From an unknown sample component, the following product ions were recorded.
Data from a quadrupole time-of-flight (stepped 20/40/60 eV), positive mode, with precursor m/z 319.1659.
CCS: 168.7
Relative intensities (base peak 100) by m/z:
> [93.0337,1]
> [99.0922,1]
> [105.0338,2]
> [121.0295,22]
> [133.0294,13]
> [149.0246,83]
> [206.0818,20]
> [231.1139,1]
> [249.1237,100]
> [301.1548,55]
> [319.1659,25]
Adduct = [M+H]+
Neutral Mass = 318.1580
Precursor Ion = C17H23N2O4+
Fragments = 301.1548 C17H21N2O3+, 249.1237 C13H17N2O3+, 149.0246 C8H5O3+
Neutral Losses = H2O (water) to 301.1548
Formula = C17H22N2O4
Rdbe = 8
Groups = carboxylic acid; amide; benzene ring
Smiles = OC(=O)c1cccc(C(=O)N2CCCN(C(=O)C(C)C)CC2)c1
